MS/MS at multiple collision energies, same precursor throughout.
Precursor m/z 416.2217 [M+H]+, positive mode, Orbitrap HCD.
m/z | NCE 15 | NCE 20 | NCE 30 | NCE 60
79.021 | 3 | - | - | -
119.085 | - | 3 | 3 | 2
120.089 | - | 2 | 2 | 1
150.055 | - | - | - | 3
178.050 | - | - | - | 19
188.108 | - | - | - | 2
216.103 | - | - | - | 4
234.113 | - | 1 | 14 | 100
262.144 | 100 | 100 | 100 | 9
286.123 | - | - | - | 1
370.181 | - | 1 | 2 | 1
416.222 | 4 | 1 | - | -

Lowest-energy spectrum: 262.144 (C15H20NO3+) on top. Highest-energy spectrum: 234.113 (C13H16NO3+) on top.
{"fragments": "262.144 C15H20NO3+, 234.113 C13H16NO3+, 178.050 C9H8NO3+", "formula": "C27H29NO3", "class": "Organoheterocyclic compounds > Quinolines and derivatives > Phenylquinolines", "smiles": "CCOC(=O)C1=C(C)NC2=C(C(=O)CC(C)(C)C2)C1c1ccc(-c2ccccc2)cc1", "name": "ITD-1"}
